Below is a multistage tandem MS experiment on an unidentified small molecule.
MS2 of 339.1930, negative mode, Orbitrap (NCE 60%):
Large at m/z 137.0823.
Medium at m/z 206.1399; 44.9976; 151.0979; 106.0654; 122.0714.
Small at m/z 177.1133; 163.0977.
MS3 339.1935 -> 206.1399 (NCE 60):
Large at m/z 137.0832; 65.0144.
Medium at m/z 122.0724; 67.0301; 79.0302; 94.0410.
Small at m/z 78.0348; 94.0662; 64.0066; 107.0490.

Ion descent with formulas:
C18H23N6O- -(C8H7NO)-> C10H16N5-
{"adduct": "[M-H]-", "formula": "C18H24N6O", "smiles": "n1cc(N2CCN(C(=O)Nc3cccc(C)c3)CC2)cc(N(C)C)n1"}
